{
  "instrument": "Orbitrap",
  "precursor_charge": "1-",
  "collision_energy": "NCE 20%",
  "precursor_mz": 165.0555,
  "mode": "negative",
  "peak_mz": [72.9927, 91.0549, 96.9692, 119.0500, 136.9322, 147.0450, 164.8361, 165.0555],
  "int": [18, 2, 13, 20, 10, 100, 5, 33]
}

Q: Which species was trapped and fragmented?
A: [M-H]-
Q: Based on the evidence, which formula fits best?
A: C9H10O3
Q: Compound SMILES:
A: c1cccc(CC(O)C(=O)O)c1
Q: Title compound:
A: DL-3-Phenyllactic acid
Q: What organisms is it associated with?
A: Grosmannia huntii, Grosmannia crassivaginata
